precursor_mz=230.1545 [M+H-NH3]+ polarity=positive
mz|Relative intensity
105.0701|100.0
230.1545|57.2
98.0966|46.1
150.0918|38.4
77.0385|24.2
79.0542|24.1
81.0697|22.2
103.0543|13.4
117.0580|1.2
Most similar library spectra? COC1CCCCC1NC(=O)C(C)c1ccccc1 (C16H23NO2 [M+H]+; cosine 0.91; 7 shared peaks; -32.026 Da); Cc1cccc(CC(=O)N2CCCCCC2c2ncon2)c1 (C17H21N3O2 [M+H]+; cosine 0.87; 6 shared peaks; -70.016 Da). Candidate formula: C15H22N2O. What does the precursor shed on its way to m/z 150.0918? C6H8. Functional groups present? amide, primary amine, benzene ring. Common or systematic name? rac-N-[(1R,2R)-2-aminocyclohexyl]-2-phenylpropanamide. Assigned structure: CC(C(=O)NC1CCCCC1N)c1ccccc1. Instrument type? Bruker timsTOF Pro 2. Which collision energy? 20/40/60 eV combined. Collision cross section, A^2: 151.6.
